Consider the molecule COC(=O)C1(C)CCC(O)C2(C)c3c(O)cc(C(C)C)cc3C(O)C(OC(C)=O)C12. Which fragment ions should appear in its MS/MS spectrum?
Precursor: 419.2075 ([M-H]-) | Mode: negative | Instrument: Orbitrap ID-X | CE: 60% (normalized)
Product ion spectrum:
55.019, 20 "C3H3O-"; 59.013, 100 "C2H3O2-"; 172.089, 18 "C12H12O-"; 187.112, 87 "C13H15O-";
200.084, 44 "C13H12O2-"; 201.091, 9 "C13H13O2-"; 215.107, 91 "C14H15O2-"; 227.143, 14 "C16H19O-";
238.099, 53 "C16H14O2-"; 243.138, 21 "C16H19O2-"; 253.122, 97 "C17H17O2-"; 271.132, 17 "C17H19O3-"
